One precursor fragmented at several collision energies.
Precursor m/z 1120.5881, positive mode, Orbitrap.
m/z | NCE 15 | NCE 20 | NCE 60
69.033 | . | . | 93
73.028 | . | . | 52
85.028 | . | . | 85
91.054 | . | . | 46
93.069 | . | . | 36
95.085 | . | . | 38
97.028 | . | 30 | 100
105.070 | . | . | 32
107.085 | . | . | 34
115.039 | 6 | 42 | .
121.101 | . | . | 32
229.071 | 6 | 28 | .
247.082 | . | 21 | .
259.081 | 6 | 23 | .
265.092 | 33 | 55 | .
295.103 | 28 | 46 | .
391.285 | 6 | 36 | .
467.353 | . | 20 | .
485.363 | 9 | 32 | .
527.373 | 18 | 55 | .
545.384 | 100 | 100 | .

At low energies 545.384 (C33H53O6+) dominates the spectrum; 97.028 (C5H5O2+) does so at high energies.
adduct	[M+NH4]+
fragments	545.384 C33H53O6+, 527.373 C33H51O5+, 485.363 C31H49O4+, 467.353 C31H47O3+, 295.103 C11H19O9+, 265.092 C10H17O8+, 259.081 C11H15O7+, 247.082 C10H15O7+
formula	C54H86O23
smiles	O1C(C(C)C(=C)C)C(OC(C)=O)C(C)(O)C2C3CCC4C5(C)CCC(OC6OCC(O)C(OC7OC(CO)C(O)C(OC8OCC(O)C(O)C8O)C7O)C6OC6OC(CO)C(O)C6O)C(C)(C)C5CCC4(C)C34COC12C4
